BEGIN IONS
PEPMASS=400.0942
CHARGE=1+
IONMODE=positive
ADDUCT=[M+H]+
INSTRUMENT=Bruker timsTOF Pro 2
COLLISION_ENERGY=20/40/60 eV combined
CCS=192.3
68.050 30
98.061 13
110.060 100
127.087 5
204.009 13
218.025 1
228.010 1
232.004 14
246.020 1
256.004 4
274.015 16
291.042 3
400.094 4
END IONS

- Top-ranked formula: C17H16F3N3O3S
- SMILES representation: Cc1noc(C)c1CNC(=O)CC1Sc2ccc(C(F)(F)F)cc2NC1=O
